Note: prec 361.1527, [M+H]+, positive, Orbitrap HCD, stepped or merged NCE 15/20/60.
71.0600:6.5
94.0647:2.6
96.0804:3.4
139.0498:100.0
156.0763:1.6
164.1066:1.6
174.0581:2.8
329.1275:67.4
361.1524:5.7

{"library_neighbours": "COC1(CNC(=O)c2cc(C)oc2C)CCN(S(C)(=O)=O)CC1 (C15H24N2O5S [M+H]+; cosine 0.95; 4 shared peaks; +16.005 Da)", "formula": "C14H24N4O5S", "fragments": "329.1275 C13H21N4O4S+, 139.0498 C6H7N2O2+, 96.0804 C6H10N+, 71.0600 C3H7N2+", "smiles": "COc1nn(C)cc1C(=O)NCC1(OC)CCN(S(C)(=O)=O)CC1"}
